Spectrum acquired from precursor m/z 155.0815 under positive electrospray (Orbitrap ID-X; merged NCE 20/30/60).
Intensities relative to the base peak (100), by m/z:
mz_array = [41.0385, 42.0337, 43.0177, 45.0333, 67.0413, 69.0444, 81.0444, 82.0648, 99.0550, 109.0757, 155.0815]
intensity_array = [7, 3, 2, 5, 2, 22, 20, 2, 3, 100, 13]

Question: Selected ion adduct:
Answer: [M+H]+
Question: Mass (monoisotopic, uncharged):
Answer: 154.0742
Question: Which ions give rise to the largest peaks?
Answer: 109.0757 C6H9N2+, 81.0444 C4H5N2+, 69.0444 C3H5N2+
Question: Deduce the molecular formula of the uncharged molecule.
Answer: C7H10N2O2
Question: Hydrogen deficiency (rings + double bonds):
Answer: 4
Question: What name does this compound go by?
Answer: 2-(1H-pyrazol-1-yl)butanoic acid
Question: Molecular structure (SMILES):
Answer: n1cccn1C(CC)C(=O)O
